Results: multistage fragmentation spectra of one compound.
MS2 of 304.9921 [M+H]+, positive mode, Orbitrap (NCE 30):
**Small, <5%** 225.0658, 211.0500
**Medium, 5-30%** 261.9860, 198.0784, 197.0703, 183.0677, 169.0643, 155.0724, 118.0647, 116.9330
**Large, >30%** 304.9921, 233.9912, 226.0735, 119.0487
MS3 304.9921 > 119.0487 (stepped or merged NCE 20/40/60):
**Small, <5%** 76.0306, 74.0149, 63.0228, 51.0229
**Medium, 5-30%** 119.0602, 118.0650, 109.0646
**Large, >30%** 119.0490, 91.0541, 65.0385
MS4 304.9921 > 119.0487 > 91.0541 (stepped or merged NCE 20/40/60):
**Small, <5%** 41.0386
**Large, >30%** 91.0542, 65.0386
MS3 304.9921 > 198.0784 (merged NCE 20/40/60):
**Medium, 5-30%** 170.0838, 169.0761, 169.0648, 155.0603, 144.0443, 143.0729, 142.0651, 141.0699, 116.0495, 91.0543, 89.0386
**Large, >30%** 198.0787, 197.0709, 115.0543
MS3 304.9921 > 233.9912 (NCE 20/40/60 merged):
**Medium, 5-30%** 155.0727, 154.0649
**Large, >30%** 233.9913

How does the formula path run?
C13H10BrN2O2+ -(CBrO)-> C12H10N2O+
{"formula": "C13H9BrN2O2", "smiles": "c1cc(C)ccc1-c1nnc(-c2ccc(Br)o2)o1"}
